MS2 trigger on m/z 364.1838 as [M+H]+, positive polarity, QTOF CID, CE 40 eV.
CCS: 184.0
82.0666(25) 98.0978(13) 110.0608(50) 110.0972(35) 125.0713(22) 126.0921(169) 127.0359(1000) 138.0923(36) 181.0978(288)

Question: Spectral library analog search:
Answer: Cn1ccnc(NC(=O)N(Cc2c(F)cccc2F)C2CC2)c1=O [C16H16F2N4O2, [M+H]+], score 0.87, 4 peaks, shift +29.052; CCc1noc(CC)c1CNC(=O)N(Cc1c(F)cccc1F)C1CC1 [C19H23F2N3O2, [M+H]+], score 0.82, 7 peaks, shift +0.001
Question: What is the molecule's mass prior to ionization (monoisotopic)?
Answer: 363.1758
Question: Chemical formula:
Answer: C19H23F2N3O2
Question: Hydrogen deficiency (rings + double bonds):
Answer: 9
Question: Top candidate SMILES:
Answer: CCc1noc(CC)c1CNC(=O)N(Cc1ccc(F)cc1F)C1CC1
